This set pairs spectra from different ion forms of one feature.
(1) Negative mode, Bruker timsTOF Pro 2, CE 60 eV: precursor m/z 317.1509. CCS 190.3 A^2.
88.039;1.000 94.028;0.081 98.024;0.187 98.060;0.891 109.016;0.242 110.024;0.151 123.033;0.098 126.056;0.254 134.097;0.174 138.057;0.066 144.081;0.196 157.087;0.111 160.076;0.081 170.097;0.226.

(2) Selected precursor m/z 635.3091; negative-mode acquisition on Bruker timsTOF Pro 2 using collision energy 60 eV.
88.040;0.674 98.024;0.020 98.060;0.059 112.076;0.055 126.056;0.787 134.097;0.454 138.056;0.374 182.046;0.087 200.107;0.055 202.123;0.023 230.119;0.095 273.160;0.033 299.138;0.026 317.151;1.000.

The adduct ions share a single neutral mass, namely 318.1582 from 317.1509 as [M-H]-, 318.1582 from 635.3091 as [2M-H]-.
Q: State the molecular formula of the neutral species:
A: C17H22N2O4
Q: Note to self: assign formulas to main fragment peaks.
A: from the [M-H]- precursor, 170.097 C12H12N-, 126.056 C6H8NO2-, 109.016 C5H3NO2-, 98.060 C5H8NO-, 88.039 C3H6NO2-
Q: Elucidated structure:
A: Cc1cc(C)c(N2CC(C(=O)NC(C)C(=O)O)CC2=O)c(C)c1
